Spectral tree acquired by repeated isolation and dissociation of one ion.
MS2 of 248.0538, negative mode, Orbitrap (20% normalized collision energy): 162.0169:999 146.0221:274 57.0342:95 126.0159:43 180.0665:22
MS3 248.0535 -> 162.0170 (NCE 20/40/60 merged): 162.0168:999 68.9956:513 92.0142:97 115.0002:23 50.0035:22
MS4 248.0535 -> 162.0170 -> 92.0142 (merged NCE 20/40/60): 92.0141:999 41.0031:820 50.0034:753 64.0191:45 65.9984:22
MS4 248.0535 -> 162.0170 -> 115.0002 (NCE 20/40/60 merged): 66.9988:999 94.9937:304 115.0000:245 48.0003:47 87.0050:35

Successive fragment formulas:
C10H9F3NO3- -(C4H6O2)-> C6H3F3NO- -(CHF3)-> C5H2NO-
C10H9F3NO3- -(C4H6O2)-> C6H3F3NO- -(CH2FN)-> C5HF2O-
Adduct: [M-H]-
Formula: C10H10F3NO3
Smiles: CC(C)Oc1nc(C(F)(F)F)ccc1C(=O)O
